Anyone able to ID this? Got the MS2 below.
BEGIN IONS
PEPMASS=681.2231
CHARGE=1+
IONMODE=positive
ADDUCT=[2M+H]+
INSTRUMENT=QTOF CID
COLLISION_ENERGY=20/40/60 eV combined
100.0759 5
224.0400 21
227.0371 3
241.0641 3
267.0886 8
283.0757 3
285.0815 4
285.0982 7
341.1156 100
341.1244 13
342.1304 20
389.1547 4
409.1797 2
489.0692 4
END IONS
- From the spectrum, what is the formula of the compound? C15H20N2O5S
- Structure, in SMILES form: C=CCNS(=O)(=O)c1cccc(C(=O)NCC2OCCCO2)c1
